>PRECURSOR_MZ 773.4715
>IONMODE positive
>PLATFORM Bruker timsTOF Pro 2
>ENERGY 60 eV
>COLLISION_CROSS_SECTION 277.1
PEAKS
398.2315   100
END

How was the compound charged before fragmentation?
[2M+Na]+
Theoretical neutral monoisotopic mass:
375.2410
What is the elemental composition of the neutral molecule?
C22H33NO4
Parent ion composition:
C44H66N2NaO8+
